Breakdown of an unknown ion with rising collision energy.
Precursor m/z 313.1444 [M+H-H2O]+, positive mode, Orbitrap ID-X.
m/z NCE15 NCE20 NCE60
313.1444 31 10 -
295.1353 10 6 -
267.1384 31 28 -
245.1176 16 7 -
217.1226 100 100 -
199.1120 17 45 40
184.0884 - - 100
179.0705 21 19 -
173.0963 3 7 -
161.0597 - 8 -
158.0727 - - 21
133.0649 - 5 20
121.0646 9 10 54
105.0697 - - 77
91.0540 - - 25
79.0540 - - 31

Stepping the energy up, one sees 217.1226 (C14H17O2+) lose its lead to 184.0884 (C13H12O+).
Question: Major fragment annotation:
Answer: 267.1384 C18H19O2+; 245.1176 C15H17O3+; 217.1226 C14H17O2+; 199.1120 C14H15O+; 184.0884 C13H12O+; 179.0705 C10H11O3+; 158.0727 C11H10O+; 133.0649 C9H9O+
Question: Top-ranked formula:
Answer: C19H22O5
Question: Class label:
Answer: Lipids and lipid-like molecules > Prenol lipids > Terpene lactones
Question: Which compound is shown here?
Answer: 5'-(furan-3-yl)-4a-hydroxy-4,7-dimethylspiro[5,6,7,8a-tetrahydro-1H-naphthalene-8,3'-oxolane]-2,2'-dione
Question: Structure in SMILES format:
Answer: C12(O)CCC(C)C3(CC(c4ccoc4)OC3=O)C1CC(=O)C=C2C
